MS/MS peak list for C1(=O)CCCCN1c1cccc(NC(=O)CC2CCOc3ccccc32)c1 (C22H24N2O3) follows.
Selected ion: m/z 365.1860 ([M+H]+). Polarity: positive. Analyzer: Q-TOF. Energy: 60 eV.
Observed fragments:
strong (>30%): m/z 105.071 [C8H9+],133.066 [C9H9O+]
medium (5-30%): m/z 191.119 [C11H15N2O+],103.055 [C8H7+],79.055 [C6H7+],77.040 [C6H5+],147.093 [C9H11N2+],132.055
weak (<5%): m/z 174.093 [C11H12NO+],130.066 [C9H8N+],110.061,92.050 [C6H6N+],131.050 [C9H7O+],115.055 [C9H7+],91.055 [C7H7+],82.066 [C5H8N+],135.092 [C8H11N2+]
Ion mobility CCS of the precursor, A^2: 188.8
